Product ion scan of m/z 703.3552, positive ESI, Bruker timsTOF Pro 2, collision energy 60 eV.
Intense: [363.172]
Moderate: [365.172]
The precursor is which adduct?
[2M+Na]+
State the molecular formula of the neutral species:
C17H28N2O3S
